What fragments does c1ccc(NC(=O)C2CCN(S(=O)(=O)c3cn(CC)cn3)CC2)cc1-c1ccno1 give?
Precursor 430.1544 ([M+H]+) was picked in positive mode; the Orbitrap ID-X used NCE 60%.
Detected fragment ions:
m/z | интенсивность | отнесение
56.049 | 114 | C3H6N+
67.054 | 89 | C5H7+
82.065 | 164 | C5H8N+
83.073 | 77 | C5H9N+
97.076 | 37 | C5H9N2+
98.059 | 24 | C5H8NO+
100.021 | 40 | C4H6NS+
110.060 | 63 | C6H8NO+
115.032 | 26 | C4H7N2S+
127.032 | 146 | 
143.027 | 104 | C5H7N2OS+
145.043 | 51 | C5H9N2OS+
159.022 | 47 | C5H7N2O2S+
163.086 | 25 | 
175.087 | 31 | 
176.049 | 32 | C5H10N3O2S+
177.032 | 1000 | 
188.048 | 433 | C6H10N3O2S+
189.027 | 48 | 
242.096 | 39 | C10H16N3O2S+
